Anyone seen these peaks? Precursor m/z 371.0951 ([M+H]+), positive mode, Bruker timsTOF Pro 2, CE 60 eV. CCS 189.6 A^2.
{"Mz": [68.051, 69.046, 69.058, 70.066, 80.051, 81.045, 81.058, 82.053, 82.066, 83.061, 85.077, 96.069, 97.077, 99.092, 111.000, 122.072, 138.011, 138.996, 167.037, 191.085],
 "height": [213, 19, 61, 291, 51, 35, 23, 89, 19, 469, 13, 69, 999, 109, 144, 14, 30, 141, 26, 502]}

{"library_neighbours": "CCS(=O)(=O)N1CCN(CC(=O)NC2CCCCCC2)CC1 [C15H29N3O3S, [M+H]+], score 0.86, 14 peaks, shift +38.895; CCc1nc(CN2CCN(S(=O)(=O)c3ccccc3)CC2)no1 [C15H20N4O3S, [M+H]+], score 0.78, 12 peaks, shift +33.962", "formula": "C15H19ClN4O3S", "precursor_ion": "C15H20ClN4O3S+", "smiles": "CCS(=O)(=O)N1CCN(Cc2noc(-c3cccc(Cl)c3)n2)CC1"}
